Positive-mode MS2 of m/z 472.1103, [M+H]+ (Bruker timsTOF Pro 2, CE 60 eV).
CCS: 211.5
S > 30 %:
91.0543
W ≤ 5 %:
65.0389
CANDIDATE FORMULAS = C23H22ClN3O4S (+2.3 ppm), C15H23ClF5N3O4S (+2.6 ppm), C19H18N7O6P (-5.5 ppm), C25H23ClFNO3S (-8.7 ppm); 360 CHNOPSFCl formulas within 10 ppm
FORMULA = C23H22ClN3O4S
PRECURSOR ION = C23H23ClN3O4S+
DIAGNOSTIC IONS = 91.0543 = benzyl/tropylium
SMILES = O=C(O)C1CCN(C(=O)CSc2nc3cc(Cl)ccc3c(=O)n2Cc2ccccc2)CC1
